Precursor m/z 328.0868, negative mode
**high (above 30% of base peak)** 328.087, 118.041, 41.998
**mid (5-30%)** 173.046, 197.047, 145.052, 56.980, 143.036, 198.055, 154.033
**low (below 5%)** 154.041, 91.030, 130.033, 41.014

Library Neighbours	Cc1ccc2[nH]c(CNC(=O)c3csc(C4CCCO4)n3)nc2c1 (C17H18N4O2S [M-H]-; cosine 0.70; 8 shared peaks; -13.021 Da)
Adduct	[M-H]-
Candidate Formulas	C12H13F2N5O4 (+1.6 ppm), C15H15N5O2S (-1.7 ppm), C10H15F4N5OS (+2.2 ppm), C11H18ClF2N3O4 (-4.0 ppm), C9H21Cl2N7S (-4.7 ppm); 29 CHNOPSFCl formulas within 5 ppm
Formula	C15H15N5O2S
Fragments	173.046 C8H5N4O-, 154.033 C7H8NOS-, 145.052 C7H5N4-, 118.041 C6H4N3-, 41.998 CNO-
Diagnostic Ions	41.998 = cyanate
Rdbe	11
Smiles	O=C(NCc1nc2ncccc2[nH]1)c1csc(C2CCCO2)n1
Name	N-({3H-imidazo[4,5-b]pyridin-2-yl}methyl)-2-(oxolan-2-yl)-1,3-thiazole-4-carboxamide
Instrument	Orbitrap ID-X, MSn scans merged into one pseudo-MS2
Collision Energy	stepped or merged NCE 20/40/45/60
